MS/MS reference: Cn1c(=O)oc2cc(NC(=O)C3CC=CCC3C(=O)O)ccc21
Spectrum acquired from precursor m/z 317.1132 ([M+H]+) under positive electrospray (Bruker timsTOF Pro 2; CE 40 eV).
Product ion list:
strong (>30%): 163.051
medium (5-30%): 79.054 81.070 165.067 191.045
weak (<5%): 77.039 92.049 97.065 107.050 119.061 121.076 229.061
